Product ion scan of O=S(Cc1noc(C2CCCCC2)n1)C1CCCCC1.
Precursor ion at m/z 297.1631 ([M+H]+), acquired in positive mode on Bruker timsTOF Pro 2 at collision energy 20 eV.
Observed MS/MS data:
strong (>30%): 197.075
medium (5-30%): 83.086 142.069 215.085 297.163
weak (<5%): 110.097
CCS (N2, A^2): 171.1
